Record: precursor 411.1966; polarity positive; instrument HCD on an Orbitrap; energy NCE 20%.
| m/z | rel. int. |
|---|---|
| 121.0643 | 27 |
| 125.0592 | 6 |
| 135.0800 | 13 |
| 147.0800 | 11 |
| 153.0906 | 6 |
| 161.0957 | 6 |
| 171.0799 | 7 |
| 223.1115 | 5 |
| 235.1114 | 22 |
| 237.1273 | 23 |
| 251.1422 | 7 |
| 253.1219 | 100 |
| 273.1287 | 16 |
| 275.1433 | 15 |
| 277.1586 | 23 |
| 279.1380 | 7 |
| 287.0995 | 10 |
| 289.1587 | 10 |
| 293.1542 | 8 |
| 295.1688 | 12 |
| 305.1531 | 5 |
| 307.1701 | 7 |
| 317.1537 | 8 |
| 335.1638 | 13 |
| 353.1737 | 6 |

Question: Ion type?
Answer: [M+H]+
Question: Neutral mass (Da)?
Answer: 410.1905
Question: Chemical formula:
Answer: C22H28F2O5
Question: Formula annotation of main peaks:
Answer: 335.1638 C22H23O3+, 307.1701 C18H24FO3+, 273.1287 C17H18FO2+, 253.1219 C17H17O2+, 153.0906 C9H13O2+, 147.0800 C10H11O+, 135.0800 C9H11O+, 121.0643 C8H9O+
Question: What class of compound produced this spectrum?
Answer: Hydroxysteroids
Question: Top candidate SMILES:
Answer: CC1CC2C3CC(F)C4=CC(=O)C=CC4(C)C3(F)C(O)CC2(C)C1(O)C(=O)CO
